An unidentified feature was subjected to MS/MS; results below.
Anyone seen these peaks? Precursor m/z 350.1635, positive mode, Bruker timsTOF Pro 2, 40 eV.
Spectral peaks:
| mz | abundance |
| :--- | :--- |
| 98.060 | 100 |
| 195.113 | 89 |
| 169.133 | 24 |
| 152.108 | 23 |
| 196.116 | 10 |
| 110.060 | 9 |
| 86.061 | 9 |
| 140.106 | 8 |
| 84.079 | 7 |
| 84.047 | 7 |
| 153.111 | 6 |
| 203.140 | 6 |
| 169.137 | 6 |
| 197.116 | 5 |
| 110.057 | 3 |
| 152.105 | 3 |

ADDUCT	[M+Na]+
FORMULA	C19H22FN3O
SMILES	Cc1cc(C2CCN(C(=O)C3CCc4cc(F)ccc43)CC2)[nH]n1
